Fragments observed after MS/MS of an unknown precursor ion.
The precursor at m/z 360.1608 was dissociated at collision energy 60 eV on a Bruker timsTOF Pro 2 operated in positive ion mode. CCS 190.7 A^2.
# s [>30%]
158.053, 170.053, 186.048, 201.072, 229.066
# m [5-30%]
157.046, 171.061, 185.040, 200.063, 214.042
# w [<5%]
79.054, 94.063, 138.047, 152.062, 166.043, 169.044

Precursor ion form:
[M+H]+
What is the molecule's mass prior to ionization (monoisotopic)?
359.1533
What's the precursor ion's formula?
C20H23FNO4+
Peak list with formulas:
229.066 C14H10FO2+, 214.042 C13H7FO2+, 201.072 C13H10FO+, 186.048 C12H7FO+, 171.061 C12H8F+, 170.053 C12H7F+, 158.053 C11H7F+, 157.046 C11H6F+
State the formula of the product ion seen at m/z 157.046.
C11H6F+
What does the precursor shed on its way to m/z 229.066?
C6H13NO2
Molecular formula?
C20H22FNO4
Index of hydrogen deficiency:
10
Groups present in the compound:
amide, alcohol, methoxy, benzene ring, aryl fluoride
Structure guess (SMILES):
COc1ccc(-c2ccc(C(=O)NCC3(O)CCOCC3)c(F)c2)cc1
